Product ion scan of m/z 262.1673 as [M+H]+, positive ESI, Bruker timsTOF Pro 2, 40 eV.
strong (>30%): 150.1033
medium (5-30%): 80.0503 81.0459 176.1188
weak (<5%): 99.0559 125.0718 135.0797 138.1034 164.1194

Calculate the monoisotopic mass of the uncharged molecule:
261.1590
Proposed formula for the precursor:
C13H20N5O+
Write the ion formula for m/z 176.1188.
C10H14N3+
What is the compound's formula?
C13H19N5O
Hydrogen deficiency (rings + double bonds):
7
SMILES:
CC(C)c1nccc(N2CC(N3CCNC3=O)C2)n1
